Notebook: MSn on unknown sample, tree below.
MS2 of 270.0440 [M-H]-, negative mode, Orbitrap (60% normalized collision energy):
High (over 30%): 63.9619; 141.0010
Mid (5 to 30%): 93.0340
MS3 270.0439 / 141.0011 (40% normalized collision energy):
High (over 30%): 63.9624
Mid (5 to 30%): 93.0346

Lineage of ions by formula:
C11H12NO5S-, minus C5H7NO3 gives C6H5O2S-
MolecularFormula:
C11H13NO5S
Canonical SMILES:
O=C(O)C1CC(O)CN1S(=O)(=O)c1ccccc1
